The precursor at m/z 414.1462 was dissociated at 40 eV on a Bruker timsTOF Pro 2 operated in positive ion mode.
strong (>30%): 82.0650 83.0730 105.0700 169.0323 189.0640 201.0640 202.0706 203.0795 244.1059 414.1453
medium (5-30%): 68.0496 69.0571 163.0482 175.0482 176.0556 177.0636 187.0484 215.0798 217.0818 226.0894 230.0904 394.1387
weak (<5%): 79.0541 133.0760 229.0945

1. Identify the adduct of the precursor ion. [M+H]+
2. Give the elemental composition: C19H22F3N3O2S
3. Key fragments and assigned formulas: 203.0795 C9H10F3N2+; 201.0640 C9H8F3N2+; 189.0640 C8H8F3N2+; 105.0700 C8H9+; 83.0730 C5H9N+
4. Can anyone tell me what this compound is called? 1-(3,4-dimethylbenzenesulfonyl)-4-[5-(trifluoromethyl)pyridin-2-yl]-1,4-diazepane
5. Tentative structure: Cc1ccc(S(=O)(=O)N2CCCN(c3ccc(C(F)(F)F)cn3)CC2)cc1C
